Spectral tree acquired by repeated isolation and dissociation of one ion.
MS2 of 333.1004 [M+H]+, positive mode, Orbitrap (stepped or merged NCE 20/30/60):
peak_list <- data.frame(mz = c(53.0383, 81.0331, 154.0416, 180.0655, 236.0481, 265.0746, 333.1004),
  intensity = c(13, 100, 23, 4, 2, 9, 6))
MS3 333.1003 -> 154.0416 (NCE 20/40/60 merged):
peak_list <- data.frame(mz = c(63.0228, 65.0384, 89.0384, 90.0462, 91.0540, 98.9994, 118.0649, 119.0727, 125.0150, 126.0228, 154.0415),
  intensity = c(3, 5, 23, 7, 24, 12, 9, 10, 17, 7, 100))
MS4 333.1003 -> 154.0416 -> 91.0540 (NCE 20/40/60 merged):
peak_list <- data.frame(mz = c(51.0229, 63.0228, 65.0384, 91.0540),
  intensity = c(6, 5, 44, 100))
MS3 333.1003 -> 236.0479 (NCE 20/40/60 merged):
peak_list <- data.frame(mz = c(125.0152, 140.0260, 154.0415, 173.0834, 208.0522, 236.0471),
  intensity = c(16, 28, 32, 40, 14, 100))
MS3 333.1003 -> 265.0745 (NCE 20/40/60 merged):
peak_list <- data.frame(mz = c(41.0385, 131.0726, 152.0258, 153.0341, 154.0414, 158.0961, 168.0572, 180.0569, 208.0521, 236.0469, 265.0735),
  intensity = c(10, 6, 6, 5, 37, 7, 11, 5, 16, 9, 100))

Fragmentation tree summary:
C17H18ClN2O3+ -(C9H9NO3)-> C8H9ClN+ -(CH2ClN)-> C7H7+
C17H18ClN2O3+ -(C5H7NO)-> C12H11ClNO2+
C17H18ClN2O3+ -(C4H4O)-> C13H14ClN2O2+
FORMULA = C17H17ClN2O3
SMILES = c1(N2CC(C(=O)NCc3ccco3)CC2=O)ccc(C)c(Cl)c1
